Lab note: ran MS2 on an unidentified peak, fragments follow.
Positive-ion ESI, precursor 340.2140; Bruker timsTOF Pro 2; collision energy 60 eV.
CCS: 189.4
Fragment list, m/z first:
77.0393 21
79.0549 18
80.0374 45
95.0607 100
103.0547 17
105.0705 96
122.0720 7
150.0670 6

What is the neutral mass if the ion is [M+H]+? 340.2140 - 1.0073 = 339.2067 Da.
Mass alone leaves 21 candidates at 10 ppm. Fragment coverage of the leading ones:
C16H26FN5O2 -1.0 ppm, 100%
C19H25N5O +2.4 ppm, 100%
C17H30N3O2P -2.5 ppm, 100%
C18H30ClN3O -3.0 ppm, 100%
C16H29N5OS -7.5 ppm, 100%
Equal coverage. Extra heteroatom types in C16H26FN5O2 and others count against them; C19H25N5O stands (+2.4 ppm, RDBE 10).
Identify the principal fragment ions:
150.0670 C7H8N3O+, loss of C12H18N2
122.0720 C6H8N3+, loss of C13H18N2O
105.0705 C8H9+, loss of C11H17N5O
103.0547 C8H7+, loss of C11H19N5O
95.0607 C5H7N2+, loss of C14H19N3O
80.0374 C4H4N2+, loss of C15H22N3O
79.0549 C6H7+, loss of C13H19N5O
77.0393 C6H5+, loss of C13H21N5O; phenyl
Suggested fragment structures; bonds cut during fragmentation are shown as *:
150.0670 *C(=O)c1cnc(N(C)C)cn1
122.0720 *c1cnc(N(C)C)cn1
105.0705 *Cc1ccccc1C
103.0547 *Cc1ccccc1C
We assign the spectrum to N,N-dimethyl-5-{4-[(2-methylphenyl)methyl]piperazine-1-carbonyl}pyrazin-2-amine, formula C19H25N5O, SMILES c1(N(C)C)cnc(C(=O)N2CCN(Cc3ccccc3C)CC2)cn1.
